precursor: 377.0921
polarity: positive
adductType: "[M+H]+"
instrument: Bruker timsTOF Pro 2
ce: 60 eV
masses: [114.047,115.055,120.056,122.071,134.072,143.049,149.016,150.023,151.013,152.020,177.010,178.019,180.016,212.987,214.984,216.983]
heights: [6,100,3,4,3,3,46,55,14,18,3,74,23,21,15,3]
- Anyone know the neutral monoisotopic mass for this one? 376.0858
- Which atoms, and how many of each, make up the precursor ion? C18H19Cl2N4O+
- Which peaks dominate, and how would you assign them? 212.987 C10H7Cl2O+; 150.023 C9H7Cl+; 149.016 C9H6Cl+
- formula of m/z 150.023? C9H7Cl+
- What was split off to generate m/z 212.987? C8H12N4
- Which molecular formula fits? C18H18Cl2N4O
- Equivalents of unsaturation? 11
- Which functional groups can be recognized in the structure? tertiary amine, aniline nitrogen, benzene ring, piperazine, aryl chloride
- Putative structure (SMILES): Clc1cc(Cl)c2c(c1)C=C(CN1CCN(c3cccnn3)CC1)CO2
